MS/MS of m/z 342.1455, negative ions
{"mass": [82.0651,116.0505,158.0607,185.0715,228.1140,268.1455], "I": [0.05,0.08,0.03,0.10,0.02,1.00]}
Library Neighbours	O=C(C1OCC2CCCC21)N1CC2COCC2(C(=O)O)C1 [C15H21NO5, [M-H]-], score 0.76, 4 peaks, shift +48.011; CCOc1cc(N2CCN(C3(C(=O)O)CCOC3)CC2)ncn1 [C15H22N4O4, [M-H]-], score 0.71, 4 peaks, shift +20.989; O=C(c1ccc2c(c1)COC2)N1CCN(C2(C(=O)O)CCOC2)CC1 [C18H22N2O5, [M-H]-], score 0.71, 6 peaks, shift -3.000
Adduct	[M-H]-
Neutral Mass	343.1532
Candidate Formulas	C18H21N3O4 (-1.3 ppm), C13H30ClN3OS2 (+2.6 ppm), C13H24F3N3O2S (-4.0 ppm), C15H22FN3O5 (-4.6 ppm), C10H26ClN7O2S (-8.6 ppm); 52 CHNOPSFCl formulas within 10 ppm
Formula	C18H21N3O4
Fragments	268.1455 C16H18N3O-; 185.0715 C11H9N2O-; 116.0505 C8H6N-; 82.0651 C5H8N-
Rdbe	10
Smiles	N#CCc1cccc(C(=O)N2CCN(C3(C(=O)O)CCOC3)CC2)c1
Instrument	Bruker timsTOF Pro 2
Collision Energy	40 eV
Ccs	202.8
